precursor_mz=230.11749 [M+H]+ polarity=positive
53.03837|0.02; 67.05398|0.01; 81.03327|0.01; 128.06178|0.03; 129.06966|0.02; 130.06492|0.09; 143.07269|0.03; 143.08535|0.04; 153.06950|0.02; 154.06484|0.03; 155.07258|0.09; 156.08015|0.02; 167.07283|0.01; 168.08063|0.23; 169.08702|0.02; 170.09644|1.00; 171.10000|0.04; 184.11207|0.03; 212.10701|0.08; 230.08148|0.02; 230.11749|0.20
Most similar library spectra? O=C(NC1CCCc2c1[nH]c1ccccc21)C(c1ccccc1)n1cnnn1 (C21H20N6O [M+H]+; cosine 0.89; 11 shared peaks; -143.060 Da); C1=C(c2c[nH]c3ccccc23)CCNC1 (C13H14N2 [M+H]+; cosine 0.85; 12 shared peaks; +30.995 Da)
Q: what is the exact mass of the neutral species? 229.1103
Which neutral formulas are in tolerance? C14H15NO2 (-0.3 ppm), C7H15N7S (-3.3 ppm), C9H16ClN5 (+3.4 ppm), C9H18F3NS (-4.3 ppm); 6 CHNOPSFCl formulas within 5 ppm
Neutral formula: C14H15NO2
Best-matching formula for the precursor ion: C14H16NO2+
Q: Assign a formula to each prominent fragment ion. 212.10701 C14H14NO+, 184.11207 C13H14N+, 170.09644 C12H12N+, 168.08063 C12H10N+, 155.07258 C11H9N+, 143.08535 C11H11+, 130.06492 C9H8N+, 128.06178 C10H8+
Do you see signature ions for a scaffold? 130.06492 = indolylmethyl (quinolinium)
Tentative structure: O=C(O)CC1CCCc2c1[nH]c1ccccc21
Instrument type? Orbitrap ID-X
Collision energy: stepped or merged NCE 20/30/60
